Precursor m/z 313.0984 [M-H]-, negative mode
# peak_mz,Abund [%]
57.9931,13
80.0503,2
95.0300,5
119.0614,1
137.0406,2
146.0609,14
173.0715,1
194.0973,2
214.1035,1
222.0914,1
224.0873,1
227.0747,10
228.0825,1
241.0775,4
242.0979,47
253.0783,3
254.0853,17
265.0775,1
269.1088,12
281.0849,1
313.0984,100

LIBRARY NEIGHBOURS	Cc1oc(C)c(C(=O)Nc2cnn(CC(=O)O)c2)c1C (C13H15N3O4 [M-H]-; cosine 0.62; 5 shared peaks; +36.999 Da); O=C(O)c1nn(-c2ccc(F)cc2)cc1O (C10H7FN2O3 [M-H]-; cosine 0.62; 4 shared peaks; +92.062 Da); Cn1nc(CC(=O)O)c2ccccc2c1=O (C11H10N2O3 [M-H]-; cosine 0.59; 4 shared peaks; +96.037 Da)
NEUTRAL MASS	314.1067
FORMULA	C17H15FN2O3
FRAGMENTS	269.1088 C16H14FN2O-, 254.0853 C15H11FN2O-, 242.0979 C15H13FNO-, 227.0747 C14H10FNO-, 95.0300 C6H4F-, 57.9931 CNO2-
SMILES	Cn1cc(C=CC(=O)c2cccc(F)c2)cc1C=CC(=O)NO
INSTRUMENT	Orbitrap ID-X
COLLISION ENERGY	20% (normalized)
